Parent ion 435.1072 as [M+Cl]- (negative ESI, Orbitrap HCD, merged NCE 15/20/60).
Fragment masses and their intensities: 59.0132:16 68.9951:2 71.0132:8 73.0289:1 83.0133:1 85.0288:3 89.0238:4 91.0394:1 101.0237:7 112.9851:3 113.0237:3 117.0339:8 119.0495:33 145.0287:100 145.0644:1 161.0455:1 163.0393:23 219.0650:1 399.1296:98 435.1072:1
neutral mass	400.1369
precursor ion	C18H24ClO10-
fragments	163.0393 C9H7O3-; 145.0287 C9H5O2-; 119.0495 C8H7O-
diagnostic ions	163.0393 = coumarate, 113.0237 = hexuronic-acid or hexose ring fragment, 59.0132 = acetate or sugar cross-ring ion
formula	C18H24O10
rdbe	7
class	Glycerolipids
groups	ester, phenol, alcohol, glycoside, benzene ring
smiles	O=C(C=Cc1ccc(O)cc1)OC(CO)COC1OC(CO)C(O)C(O)C1O
name	Regaloside H
